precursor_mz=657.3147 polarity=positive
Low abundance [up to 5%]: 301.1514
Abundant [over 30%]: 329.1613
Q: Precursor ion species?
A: [2M+H]+
Q: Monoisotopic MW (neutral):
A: 328.1535
Q: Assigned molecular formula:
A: C17H20N4O3
Q: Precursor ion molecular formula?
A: C34H41N8O6+
Q: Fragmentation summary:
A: 329.1613 C17H21N4O3+
Q: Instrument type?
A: Bruker timsTOF Pro 2
Q: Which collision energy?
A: 20 eV
Q: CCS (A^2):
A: 249.6
